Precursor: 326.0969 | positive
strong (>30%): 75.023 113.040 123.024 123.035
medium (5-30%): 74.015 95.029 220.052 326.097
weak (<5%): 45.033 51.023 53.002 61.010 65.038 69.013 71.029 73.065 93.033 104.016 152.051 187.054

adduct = [M+H]+
formula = C14H16FN3O3S
smiles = CCOCCSc1nnc(CNC(=O)c2ccc(F)cc2)o1
instrument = Orbitrap ID-X, MSn scans merged into one pseudo-MS2
collision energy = stepped or merged NCE 20/30/40/60
